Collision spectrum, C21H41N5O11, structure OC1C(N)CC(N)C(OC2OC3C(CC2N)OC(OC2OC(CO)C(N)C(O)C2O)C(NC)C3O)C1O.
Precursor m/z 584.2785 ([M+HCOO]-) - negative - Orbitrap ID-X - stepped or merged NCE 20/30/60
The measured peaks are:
# big peaks [>30%]
538.271 [C21H40N5O11-]
# mid-size peaks [5-30%]
44.998 [CHO2-]	82.030 [C4H4NO-]	88.040 [C3H6NO2-]	100.040 [C4H6NO2-]	118.050 [C4H8NO3-]	142.051 [C6H8NO3-]	160.061 [C6H10NO4-]	178.071 [C6H12NO5-]	197.092 [C9H13N2O3-]	215.103 [C9H15N2O4-]	584.276
